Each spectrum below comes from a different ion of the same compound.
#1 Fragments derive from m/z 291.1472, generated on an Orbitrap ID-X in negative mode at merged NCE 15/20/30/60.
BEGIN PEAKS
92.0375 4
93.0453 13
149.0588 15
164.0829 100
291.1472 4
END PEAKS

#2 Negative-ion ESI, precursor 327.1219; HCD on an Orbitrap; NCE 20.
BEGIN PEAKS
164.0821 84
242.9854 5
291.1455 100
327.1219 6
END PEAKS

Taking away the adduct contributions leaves 292.1545 from 291.1472 as [M-H]-; 292.1525 from 327.1219 as [M+Cl]-.
Formula: C14H20N4O3
Fragments: from the [M+Cl]- precursor, 291.1455 C14H19N4O3-
Smiles: CN(C)C(=O)c1cc(NC(=O)NC2(C)CCOC2)ccn1
